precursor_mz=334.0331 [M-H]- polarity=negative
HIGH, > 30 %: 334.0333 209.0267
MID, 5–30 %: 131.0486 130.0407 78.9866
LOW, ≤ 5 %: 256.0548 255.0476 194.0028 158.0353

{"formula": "C14H13N3O3S2", "fragments": "130.0407 C7H4N3-; 78.9866 CH3O2S-", "groups": "aniline nitrogen, sulfonamide, benzene ring, thiophene", "smiles": "Cc1cscc1-c1nc(-c2ccc(NS(C)(=O)=O)cc2)no1", "instrument": "Bruker timsTOF Pro 2", "collision_energy": "stepped 20/40/60 eV", "ccs": "184.0"}
